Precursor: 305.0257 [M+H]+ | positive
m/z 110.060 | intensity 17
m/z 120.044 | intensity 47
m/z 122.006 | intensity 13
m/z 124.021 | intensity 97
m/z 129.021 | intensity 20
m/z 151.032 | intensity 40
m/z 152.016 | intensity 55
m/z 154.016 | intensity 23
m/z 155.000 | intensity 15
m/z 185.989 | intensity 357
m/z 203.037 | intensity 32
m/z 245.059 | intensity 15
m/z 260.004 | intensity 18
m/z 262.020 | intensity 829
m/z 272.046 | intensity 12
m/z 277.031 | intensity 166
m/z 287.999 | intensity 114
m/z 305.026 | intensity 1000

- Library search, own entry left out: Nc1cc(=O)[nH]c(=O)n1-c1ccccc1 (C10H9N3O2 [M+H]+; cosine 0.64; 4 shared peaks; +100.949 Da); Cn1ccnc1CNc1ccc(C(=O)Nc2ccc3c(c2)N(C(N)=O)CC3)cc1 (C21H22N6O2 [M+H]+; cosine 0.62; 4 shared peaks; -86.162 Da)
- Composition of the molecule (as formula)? C13H9ClN4OS
- Structure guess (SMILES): O=c1nc(SCc2ccccn2)nc2ccc(Cl)cn12
- Instrument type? Orbitrap ID-X
- Which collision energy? NCE 20
